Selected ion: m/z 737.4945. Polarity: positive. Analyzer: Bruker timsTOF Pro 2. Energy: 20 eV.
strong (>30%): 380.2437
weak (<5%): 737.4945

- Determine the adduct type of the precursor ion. [2M+Na]+
- neutral_monoisotopic_mass: 357.2529
- Give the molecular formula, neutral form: C20H31N5O
